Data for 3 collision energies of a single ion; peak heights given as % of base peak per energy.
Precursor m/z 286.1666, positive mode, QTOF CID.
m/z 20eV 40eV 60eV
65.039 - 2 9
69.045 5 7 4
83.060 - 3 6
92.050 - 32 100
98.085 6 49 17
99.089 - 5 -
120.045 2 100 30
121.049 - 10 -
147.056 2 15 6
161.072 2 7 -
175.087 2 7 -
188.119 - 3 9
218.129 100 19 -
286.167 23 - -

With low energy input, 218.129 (C12H16N3O+) is the prominent product ion; with high energy input, 92.050 (C6H6N+) is.
Adduct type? [M+H]+. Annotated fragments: 218.129 C12H16N3O+, 147.056 C8H7N2O+, 120.045 C7H6NO+, 98.085 C5H10N2+, 92.050 C6H6N+. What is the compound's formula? C15H19N5O. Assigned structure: Cc1ccc(C(=O)N2CCN(C)C(c3ncc[nH]3)C2)cn1.
